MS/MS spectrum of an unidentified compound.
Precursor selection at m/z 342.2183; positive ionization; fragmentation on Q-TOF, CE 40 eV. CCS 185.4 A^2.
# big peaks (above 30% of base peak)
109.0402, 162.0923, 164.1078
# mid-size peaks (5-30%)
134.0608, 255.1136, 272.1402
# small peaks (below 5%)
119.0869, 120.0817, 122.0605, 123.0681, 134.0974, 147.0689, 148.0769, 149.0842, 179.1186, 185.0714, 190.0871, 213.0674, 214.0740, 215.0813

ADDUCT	[M+H]+
FORMULA	C20H27N3O2
SMILES	CCC(CC)n1ncc(C(=O)N2CC(C)Oc3cc(C)ccc32)c1C
